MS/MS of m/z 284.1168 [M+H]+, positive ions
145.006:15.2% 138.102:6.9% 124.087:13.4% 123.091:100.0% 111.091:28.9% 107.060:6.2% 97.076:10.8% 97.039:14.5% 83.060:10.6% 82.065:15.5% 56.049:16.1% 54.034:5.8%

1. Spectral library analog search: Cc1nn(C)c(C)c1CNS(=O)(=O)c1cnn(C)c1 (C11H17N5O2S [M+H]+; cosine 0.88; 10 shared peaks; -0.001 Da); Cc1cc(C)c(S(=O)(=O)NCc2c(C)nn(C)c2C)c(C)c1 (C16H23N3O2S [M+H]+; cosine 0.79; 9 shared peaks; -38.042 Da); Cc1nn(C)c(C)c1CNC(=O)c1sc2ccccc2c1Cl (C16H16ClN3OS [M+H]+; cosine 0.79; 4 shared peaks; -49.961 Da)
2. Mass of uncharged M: 283.1103
3. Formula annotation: C11H17N5O2S
4. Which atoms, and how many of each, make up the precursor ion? C11H18N5O2S+
5. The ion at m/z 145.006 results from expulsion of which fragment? C7H13N3
6. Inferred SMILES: Cc1nn(C)c(C)c1CNS(=O)(=O)c1ccnn1C
7. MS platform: Orbitrap ID-X
8. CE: 60% (normalized)
